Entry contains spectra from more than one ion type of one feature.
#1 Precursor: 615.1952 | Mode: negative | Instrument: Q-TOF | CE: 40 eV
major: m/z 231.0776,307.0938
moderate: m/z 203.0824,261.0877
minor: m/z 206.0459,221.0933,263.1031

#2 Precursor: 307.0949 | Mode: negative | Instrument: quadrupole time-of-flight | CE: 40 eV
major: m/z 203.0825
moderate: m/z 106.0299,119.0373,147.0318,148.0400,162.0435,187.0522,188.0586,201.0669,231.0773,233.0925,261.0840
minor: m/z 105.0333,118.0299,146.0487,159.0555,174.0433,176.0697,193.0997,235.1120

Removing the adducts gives 308.1012 from 615.1952 as [2M-H]-, 308.1022 from 307.0949 as [M-H]-.
- What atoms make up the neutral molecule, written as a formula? C14H16N2O6
- Which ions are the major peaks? from the [M-H]- precursor, 233.0925 C12H13N2O3-; 231.0773 C12H11N2O3-; 203.0825 C11H11N2O2-; 148.0400 C8H6NO2-; 106.0299 C6H4NO-
- Canonical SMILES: COCCN(CC(=O)O)C(=O)c1ccc2c(c1)NC(=O)CO2
